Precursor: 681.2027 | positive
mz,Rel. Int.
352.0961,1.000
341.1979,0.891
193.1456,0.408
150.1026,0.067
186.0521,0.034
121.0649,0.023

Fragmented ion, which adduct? [2M+Na]+
Which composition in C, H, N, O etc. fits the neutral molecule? C18H16FNO4
Which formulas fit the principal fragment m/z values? 352.0961 C18H16FNNaO4+, 186.0521 C9H9NNaO2+
Connectivity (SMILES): O=C(O)CC(NC(=O)c1ccc2c(c1)CCO2)c1ccc(F)cc1
MS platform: Bruker timsTOF Pro 2
Energy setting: 20/40/60 eV combined
Collision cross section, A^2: 262.4
